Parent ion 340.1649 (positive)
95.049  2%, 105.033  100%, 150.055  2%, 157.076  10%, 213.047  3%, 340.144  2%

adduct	[M+H]+
neutral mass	339.1583
candidate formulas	C7H21F4N9S (-0.2 ppm), C19H21N3O3 (-2.0 ppm), C10H23FN7O3P (-2.3 ppm); 23 CHNOPSFCl formulas within 5 ppm
formula	C19H21N3O3
fragments	157.076 C10H9N2+, 105.033 C7H5O+
rdbe	11
smiles	N1(C(=O)c2ccccc2)CCN(C(=O)c2cc(CC)[nH]c(=O)c2)CC1
name	4-(4-benzoylpiperazine-1-carbonyl)-6-ethyl-1,2-dihydropyridin-2-one
instrument	Orbitrap ID-X
collision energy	NCE 30%
